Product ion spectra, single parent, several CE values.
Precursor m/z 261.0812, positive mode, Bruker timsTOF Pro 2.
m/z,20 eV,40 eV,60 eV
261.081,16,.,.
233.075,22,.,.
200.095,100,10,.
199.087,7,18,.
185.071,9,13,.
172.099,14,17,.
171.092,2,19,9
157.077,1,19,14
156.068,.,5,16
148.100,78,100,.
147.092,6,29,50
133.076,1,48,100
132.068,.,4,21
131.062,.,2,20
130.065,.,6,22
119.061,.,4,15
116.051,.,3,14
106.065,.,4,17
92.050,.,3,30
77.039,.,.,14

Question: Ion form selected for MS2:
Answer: [M+H]+
Question: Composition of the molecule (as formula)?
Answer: C12H12N4OS
Question: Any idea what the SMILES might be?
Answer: c1ccc2c(c1)N(C(=O)c1csnn1)CCN2C
Question: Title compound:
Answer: 1-methyl-4-(1,2,3-thiadiazole-4-carbonyl)-1,2,3,4-tetrahydroquinoxaline
